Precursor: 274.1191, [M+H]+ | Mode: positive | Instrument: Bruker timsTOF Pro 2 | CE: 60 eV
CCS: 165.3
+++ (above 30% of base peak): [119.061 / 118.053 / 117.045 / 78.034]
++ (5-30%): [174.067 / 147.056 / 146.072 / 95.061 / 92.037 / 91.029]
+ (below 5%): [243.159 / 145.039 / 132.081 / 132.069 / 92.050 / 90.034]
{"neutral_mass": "273.1113", "formula": "C14H15N3O3", "fragments": "174.067 C9H8N3O+, 147.056 C8H7N2O+, 119.061 C7H7N2+, 118.053 C7H6N2+, 117.045 C7H5N2+", "smiles": "CC1(C(=O)O)CCN(C(=O)c2ccc3nccn3c2)C1"}
